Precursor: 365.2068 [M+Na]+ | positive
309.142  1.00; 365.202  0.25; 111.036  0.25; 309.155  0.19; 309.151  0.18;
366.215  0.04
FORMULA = C18H26N6O
FRAGMENTS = 309.155 C15H20N5NaO+, 309.142 C14H18N6NaO+
NEUTRAL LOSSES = C4H8 (butene) to 309.142
SMILES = CC(C)(C)n1nc(C(=O)Nc2nnc(C3CCCC3)[nH]2)cc1C1CC1
INSTRUMENT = Bruker timsTOF Pro 2
COLLISION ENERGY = 40 eV
CCS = 203.9
